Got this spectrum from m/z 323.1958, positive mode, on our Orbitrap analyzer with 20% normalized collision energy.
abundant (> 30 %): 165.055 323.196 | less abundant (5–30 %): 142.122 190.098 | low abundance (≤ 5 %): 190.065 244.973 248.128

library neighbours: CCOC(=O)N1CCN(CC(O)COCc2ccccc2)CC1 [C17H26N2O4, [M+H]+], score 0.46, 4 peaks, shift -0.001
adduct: [M+H]+
neutral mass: 322.1893
formula: C17H26N2O4
smiles: COCCN1CCC(NC(=O)c2ccc(OC)cc2OC)CC1
